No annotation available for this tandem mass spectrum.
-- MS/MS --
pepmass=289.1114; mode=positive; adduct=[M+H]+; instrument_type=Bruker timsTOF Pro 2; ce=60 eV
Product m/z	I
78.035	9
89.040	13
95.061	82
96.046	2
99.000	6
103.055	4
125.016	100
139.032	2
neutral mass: 288.1029
precursor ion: C16H18ClN2O+
fragments: 125.016 C7H6Cl+; 95.061 C5H7N2+; 89.040 C7H5+; 78.035 C5H4N+
diagnostic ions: 125.016 = chlorobenzyl
formula: C16H17ClN2O
rdbe: 9
groups: amide, benzene ring, pyridine, aryl chloride
smiles: n1ccc(NC(=O)C(c2ccc(Cl)cc2)C(C)C)cc1
